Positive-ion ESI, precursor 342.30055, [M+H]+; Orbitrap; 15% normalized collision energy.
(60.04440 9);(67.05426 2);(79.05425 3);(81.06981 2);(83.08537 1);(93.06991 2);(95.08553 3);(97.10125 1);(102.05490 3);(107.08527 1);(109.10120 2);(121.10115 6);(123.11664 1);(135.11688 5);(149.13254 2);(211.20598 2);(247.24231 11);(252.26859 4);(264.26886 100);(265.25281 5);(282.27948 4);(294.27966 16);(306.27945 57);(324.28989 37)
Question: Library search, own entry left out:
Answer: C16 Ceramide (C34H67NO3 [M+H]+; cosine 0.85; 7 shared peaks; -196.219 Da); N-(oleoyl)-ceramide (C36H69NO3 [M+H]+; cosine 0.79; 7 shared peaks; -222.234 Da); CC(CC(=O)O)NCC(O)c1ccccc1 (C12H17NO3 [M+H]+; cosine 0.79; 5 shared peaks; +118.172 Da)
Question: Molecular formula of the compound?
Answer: C20H39NO3
Question: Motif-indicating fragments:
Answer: 264.26886 = d18:1 sphingoid base
Question: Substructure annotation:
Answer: amide; alcohol; long alkyl chain
Question: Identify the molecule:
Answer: N-acetylsphingosine
Question: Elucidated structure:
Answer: CCCCCCCCCCCCCC=CC(O)C(CO)NC(C)=O
